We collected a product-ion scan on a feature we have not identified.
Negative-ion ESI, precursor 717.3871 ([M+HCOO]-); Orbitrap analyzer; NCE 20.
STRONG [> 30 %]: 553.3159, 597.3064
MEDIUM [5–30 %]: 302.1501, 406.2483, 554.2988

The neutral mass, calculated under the [M+HCOO]- assumption, is 717.3871 - 44.9982 = 672.3889 Da.
Entry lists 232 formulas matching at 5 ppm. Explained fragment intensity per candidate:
C39H52N4O6 +0.3 ppm, 100%
C45H50F2N2O -0.3 ppm, 100%
C34H59Cl2FN6S +0.9 ppm, 97%
Tie-break: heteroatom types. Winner C39H52N4O6 (+0.3 ppm, RDBE 16); runner-up C45H50F2N2O needs more element kinds.
Consistent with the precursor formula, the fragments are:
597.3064 C35H41N4O5-, loss of C5H12O3
406.2483 C25H32N3O2-, loss of C15H21NO6
302.1501 C16H20N3O3-, loss of C24H33NO5
Product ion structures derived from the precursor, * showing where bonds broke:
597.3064 *C(=O)NC(Cc1ccccc1)C(O)CC(Cc1ccccc1)C(=O)NC(CC(C)C)C(=O)NC(Cc1ccccc1)C(N)=O
302.1501 *C(=O)NC(CC(C)C)C(=O)NC(Cc1ccccc1)C(N)=O
The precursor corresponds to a C39H52N4O6 species with structure CC(C)CC(NC(=O)C(Cc1ccccc1)CC(O)C(Cc1ccccc1)NC(=O)OC(C)(C)C)C(=O)NC(Cc1ccccc1)C(N)=O.
Note: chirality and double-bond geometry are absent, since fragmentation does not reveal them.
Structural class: Peptidomimetics / Hybrid peptides
